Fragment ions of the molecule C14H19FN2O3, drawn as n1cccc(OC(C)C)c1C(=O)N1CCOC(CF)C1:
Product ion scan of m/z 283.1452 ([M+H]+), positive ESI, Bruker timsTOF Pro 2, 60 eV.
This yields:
94.030:999 120.083:104 66.034:101 102.072:45 67.018:39 146.061:27 122.024:22
